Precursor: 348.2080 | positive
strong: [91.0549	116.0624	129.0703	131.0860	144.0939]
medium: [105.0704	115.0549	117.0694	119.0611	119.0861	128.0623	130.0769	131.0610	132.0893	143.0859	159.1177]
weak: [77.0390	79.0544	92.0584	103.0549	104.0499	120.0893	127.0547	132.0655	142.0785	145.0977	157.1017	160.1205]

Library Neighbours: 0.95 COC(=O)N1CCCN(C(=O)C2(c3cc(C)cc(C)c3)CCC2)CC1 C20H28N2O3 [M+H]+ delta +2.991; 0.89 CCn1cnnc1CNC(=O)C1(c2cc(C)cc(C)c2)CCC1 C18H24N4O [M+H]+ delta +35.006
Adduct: [M+H]+
Candidate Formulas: C12H26FN9S (-2.5 ppm), C21H30ClNO (-2.5 ppm), C22H25N3O (+2.8 ppm), C18H31ClFNO2 (-5.8 ppm), C11H27F2N5O5 (+7.8 ppm); 26 CHNOPSFCl formulas within 10 ppm
Formula: C22H25N3O
Fragments: 131.0860 C10H11+, 129.0703 C10H9+, 91.0549 C7H7+
Rdbe: 12
Smiles: Cc1cc(C)cc(C2(C(=O)N(C)Cc3nc4ccccc4[nH]3)CCC2)c1
Instrument: Bruker timsTOF Pro 2
Collision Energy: 60 eV
Ccs: 188.2
